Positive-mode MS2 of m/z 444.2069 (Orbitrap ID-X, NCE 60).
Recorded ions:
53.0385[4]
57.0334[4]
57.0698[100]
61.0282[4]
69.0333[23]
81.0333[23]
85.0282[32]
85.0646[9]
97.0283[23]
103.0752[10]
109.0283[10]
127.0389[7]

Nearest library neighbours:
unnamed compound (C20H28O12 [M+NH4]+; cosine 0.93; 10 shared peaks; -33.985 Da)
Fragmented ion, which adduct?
[M+NH4]+
Formula:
C17H30O12
Report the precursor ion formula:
C17H34NO12+
Anyone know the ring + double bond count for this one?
3
